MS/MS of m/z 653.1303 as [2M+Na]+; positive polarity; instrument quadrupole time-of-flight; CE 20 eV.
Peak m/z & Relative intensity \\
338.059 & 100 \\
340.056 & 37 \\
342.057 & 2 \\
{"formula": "C14H18ClNO3S", "precursor_ion": "C28H36Cl2N2NaO6S2+"}
